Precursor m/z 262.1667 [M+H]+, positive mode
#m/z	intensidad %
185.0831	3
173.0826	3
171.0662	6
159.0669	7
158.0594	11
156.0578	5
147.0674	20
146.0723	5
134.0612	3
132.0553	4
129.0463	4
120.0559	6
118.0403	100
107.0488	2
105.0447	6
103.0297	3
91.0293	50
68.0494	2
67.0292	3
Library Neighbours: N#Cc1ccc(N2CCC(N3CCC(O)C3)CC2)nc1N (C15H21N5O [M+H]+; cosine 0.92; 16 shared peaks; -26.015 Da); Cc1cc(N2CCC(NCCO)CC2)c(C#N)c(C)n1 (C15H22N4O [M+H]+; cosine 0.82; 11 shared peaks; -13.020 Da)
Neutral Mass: 261.1590
Formula: C13H19N5O
Precursor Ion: C13H20N5O+
Smiles: N#Cc1ccc(N2CCC(NCCO)CC2)nc1N
Instrument: Bruker timsTOF Pro 2
Collision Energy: 60 eV
Ccs: 162.5
